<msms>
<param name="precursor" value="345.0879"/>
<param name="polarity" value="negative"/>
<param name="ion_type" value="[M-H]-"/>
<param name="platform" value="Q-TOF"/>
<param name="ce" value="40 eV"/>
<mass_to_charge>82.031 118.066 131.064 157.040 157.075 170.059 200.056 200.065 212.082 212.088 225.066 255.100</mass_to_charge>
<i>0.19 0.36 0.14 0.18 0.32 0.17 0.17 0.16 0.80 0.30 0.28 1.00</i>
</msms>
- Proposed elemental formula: C15H15ClN6O2
- Structure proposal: Cc1noc(Cl)c1CCC(=O)Nc1cccc(Cc2nn[nH]n2)c1
